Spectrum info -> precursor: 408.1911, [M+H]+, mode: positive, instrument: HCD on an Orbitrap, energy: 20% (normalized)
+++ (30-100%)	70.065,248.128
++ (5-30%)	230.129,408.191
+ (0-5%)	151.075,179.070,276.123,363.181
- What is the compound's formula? C23H25N3O4
- Proposed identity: 2-(3,5-DIMETHOXYPHENYL)-1-{2-[3-(4-METHYLPHENYL)-1,2,4-OXADIAZOL-5-YL]PYRROLIDIN-1-YL}ETHAN-1-ONE
- Give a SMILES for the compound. c1cc(C)ccc1-c1noc(C2CCCN2C(=O)Cc2cc(OC)cc(OC)c2)n1
